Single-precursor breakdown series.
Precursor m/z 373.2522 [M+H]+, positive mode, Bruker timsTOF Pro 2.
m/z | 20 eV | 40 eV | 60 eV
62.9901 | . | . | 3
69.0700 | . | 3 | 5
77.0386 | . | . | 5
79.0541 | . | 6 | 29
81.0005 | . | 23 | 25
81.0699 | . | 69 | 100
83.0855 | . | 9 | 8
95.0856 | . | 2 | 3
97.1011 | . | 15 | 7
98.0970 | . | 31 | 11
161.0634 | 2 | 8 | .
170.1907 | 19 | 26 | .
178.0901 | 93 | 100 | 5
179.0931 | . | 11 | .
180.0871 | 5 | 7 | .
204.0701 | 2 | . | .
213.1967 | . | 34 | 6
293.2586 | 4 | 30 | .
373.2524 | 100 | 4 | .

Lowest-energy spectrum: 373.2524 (C19H37N2O3S+) on top. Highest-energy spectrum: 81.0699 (C6H9+) on top.
Which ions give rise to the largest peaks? 293.2586 C18H33N2O+; 213.1967 C12H25N2O+; 178.0901 C7H16NO2S+; 170.1907 C11H24N+; 98.0970 C6H12N+; 97.1011 C7H13+; 81.0699 C6H9+; 81.0005 CH5O2S+
Molecular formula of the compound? C19H36N2O3S
Which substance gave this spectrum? 1-(3-methanesulfonylcyclohexyl)-3-[2-(3,3,5-trimethylcyclohexyl)ethyl]urea
Structure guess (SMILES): CC1CC(CCNC(=O)NC2CCCC(S(C)(=O)=O)C2)CC(C)(C)C1
